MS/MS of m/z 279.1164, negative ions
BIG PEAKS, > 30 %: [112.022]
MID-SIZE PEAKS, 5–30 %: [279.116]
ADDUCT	[M-H]-
NEUTRAL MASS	280.1245
CANDIDATE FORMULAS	C16H21ClO2 (+2.4 ppm), C14H20N2O2S (-3.1 ppm), C22H16 (-5.4 ppm), C12H19F3N2S (+5.6 ppm), C11H21FN2O3S (-7.2 ppm); 26 CHNOPSFCl formulas within 10 ppm
FORMULA	C14H20N2O2S
SMILES	Cc1cscc1NC(=O)NC1(C2CCCCO2)CC1
INSTRUMENT	Bruker timsTOF Pro 2
COLLISION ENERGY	stepped 20/40/60 eV
CCS	171.1
